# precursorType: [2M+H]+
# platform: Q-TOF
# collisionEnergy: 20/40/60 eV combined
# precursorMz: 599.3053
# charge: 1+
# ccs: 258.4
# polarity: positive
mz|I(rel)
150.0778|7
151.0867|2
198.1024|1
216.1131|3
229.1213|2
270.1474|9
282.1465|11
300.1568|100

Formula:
C14H17N7O
Best-matching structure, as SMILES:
Cc1cc(NC2CCOC2c2ccnn2C)n2ncnc2n1
